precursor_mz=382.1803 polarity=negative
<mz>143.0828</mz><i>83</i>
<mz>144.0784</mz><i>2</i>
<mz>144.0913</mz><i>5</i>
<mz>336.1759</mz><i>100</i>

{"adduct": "[M+HCOO]-", "candidate_formulas": "C17H27N3O2S (-0.9 ppm), C14H28FN3O3S (-4.3 ppm), C17H24FN3O3 (+5.7 ppm); 30 CHNOPSFCl formulas within 10 ppm", "formula": "C17H27N3O2S", "smiles": "CC(=O)NC(C)(C)C(=O)NCCc1nc(C2CCCCC2)cs1", "instrument": "Bruker timsTOF Pro 2", "collision_energy": "20 eV", "ccs": "199.0"}
